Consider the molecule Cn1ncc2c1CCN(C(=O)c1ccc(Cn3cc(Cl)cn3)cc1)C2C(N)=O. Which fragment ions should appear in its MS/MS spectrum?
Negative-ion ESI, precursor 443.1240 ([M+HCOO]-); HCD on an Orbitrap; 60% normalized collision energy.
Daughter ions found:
41.9981 / 0.08 "CNO-"
44.9978 / 1.00
100.9908 / 0.15 "C3H2ClN2-"
